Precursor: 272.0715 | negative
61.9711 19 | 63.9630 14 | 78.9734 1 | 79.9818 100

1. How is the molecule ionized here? [M-H]-
2. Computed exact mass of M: 273.0783
3. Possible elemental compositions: C10H21ClFNS2 (-0.1 ppm), C10H15N3O4S (+1.6 ppm), C11H16FN3S2 (+6.6 ppm), C12H16ClNO4 (+7.3 ppm), C11H16NO5P (+7.9 ppm); 37 CHNOPSFCl formulas within 10 ppm
4. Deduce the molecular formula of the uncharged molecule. C10H15N3O4S
5. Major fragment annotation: 79.9818 H2NO2S-; 63.9630 O2S-; 61.9711 NOS-
6. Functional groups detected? amide; methoxy; sulfonamide; pyridine
7. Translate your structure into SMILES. COc1ncccc1C(=O)NCC(C)S(N)(=O)=O
8. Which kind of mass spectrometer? Bruker timsTOF Pro 2
9. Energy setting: 40 eV
10. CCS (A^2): 160.6
